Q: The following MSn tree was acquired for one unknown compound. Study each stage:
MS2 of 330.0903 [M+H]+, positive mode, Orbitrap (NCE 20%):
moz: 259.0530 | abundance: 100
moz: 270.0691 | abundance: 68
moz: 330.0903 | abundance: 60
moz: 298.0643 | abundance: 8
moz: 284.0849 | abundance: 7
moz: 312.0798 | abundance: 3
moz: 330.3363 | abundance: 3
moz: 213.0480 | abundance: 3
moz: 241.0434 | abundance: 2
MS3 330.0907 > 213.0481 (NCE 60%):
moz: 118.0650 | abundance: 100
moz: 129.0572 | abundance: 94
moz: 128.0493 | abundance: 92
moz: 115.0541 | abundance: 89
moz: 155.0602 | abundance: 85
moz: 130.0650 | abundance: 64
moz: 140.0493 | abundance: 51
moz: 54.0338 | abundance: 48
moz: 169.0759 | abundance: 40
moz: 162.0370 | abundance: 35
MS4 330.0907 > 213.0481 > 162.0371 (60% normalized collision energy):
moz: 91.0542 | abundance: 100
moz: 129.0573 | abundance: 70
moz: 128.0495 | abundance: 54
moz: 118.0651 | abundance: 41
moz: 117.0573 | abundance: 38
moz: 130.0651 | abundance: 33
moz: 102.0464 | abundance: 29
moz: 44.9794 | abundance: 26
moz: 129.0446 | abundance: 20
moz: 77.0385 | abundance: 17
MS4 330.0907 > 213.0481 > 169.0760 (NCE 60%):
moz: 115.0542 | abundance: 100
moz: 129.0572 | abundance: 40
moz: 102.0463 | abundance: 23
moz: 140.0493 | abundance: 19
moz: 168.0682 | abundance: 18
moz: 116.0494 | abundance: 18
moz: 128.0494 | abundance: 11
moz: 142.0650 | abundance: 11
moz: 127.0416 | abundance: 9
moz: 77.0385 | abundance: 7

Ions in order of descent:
C16H16N3O3S+ -(C4H7NO3)-> C12H9N2S+ -(C3HN)-> C9H8NS+
C16H16N3O3S+ -(C4H7NO3)-> C12H9N2S+ -(CS)-> C11H9N2+
Chemical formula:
C16H15N3O3S
Structure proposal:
COC(=O)CNC(=O)c1csc(-c2cc3ccccc3n2C)n1
